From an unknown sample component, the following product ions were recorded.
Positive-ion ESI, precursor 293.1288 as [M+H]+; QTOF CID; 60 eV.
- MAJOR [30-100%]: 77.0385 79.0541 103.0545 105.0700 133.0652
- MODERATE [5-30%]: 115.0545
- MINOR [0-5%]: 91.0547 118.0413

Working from [M+H]+: M = 293.1288 - 1.0073 = 292.1215 Da.
Even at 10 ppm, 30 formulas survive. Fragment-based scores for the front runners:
C18H16N2O2 +1.2 ppm, 100%
C16H21O3P -4.5 ppm, 100%
C17H21ClO2 -5.1 ppm, 100%
Both C18H16N2O2 and C16H21O3P annotate the same product ions, yet the formula is C18H16N2O2 (+1.2 ppm, RDBE 12).
Here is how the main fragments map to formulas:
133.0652 C9H9O+, loss of C9H8N2O
115.0545 C9H7+, loss of C9H10N2O2
105.0700 C8H9+, loss of C10H8N2O2
103.0545 C8H7+, loss of C10H10N2O2
79.0541 C6H7+, loss of C12H10N2O2
77.0385 C6H5+, loss of C12H12N2O2; phenyl
Taken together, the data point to 2-[2-(2,3-dihydro-1-benzofuran-5-yl)ethyl]-3,4-dihydroquinazolin-4-one (C18H16N2O2; O=c1[nH]c(CCc2ccc3c(c2)CCO3)nc2ccccc12).
